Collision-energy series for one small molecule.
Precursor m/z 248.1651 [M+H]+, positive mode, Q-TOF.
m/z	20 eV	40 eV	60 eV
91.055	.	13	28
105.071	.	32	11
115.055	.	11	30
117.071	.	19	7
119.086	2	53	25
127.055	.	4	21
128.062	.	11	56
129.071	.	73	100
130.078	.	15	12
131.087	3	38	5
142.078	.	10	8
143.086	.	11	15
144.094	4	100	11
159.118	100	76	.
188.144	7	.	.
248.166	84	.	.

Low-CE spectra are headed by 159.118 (C12H15+); high-CE spectra are headed by 129.071 (C10H9+).
formula: C15H21NO2
smiles: Cc1ccc(C2CCCN2CCC(=O)O)cc1C
